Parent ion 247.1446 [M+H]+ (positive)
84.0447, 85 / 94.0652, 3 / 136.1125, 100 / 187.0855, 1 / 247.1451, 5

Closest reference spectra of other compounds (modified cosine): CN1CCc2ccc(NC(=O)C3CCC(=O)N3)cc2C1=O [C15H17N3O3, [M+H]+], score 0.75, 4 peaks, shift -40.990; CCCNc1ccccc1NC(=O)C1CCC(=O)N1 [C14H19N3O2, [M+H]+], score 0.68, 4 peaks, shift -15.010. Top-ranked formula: C14H18N2O2. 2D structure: CC(C)c1cccc(NC(=O)C2CCC(=O)N2)c1. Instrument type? Bruker timsTOF Pro 2. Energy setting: 20 eV. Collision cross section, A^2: 165.9.
